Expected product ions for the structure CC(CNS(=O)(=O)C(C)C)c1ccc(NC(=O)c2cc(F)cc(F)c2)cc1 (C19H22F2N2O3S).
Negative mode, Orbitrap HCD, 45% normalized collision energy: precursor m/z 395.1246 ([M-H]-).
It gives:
over 30%: 79.981 [H2NO2S-], 122.028 [C3H8NO2S-] | 5 to 30%: 113.020 [C6H3F2-], 146.061 [C9H8NO-] | up to 5%: 78.973 [HNO2S-], 258.073, 259.081, 281.095 [C13H17N2O3S-], 289.115, 395.122
